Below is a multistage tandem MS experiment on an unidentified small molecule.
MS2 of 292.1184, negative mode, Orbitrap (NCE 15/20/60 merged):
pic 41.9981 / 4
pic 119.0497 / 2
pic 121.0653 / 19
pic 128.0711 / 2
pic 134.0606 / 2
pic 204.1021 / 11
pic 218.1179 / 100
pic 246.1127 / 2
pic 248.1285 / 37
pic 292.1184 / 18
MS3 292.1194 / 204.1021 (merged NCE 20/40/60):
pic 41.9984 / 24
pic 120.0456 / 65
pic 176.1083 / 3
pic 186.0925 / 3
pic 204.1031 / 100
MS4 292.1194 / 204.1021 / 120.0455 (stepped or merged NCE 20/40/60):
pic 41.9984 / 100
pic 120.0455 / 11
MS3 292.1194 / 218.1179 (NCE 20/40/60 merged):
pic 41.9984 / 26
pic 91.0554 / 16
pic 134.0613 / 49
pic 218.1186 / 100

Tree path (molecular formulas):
C15H18NO5-, minus C3H4O3 gives C12H14NO2-
C15H18NO5-, minus C2H2O3 gives C13H16NO2-
- State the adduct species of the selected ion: [M-H]-
- Chemical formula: C15H19NO5
- Please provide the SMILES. COc1cc(C)c(C(=O)NCC2CCCO2)cc1C(=O)O
